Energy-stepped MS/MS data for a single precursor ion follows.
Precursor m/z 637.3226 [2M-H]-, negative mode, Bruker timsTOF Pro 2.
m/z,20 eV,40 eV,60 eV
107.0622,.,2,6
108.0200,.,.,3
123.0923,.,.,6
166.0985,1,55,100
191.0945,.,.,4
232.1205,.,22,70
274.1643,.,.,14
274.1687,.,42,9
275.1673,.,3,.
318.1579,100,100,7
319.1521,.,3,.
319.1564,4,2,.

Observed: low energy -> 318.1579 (C15H20N5O3-) base peak; high energy -> 166.0985 (C8H12N3O-) base peak.
formula	C15H21N5O3
smiles	CC(C)(C)c1cc(C(=O)Nc2ccn(C(C)(C)C(=O)O)n2)[nH]n1
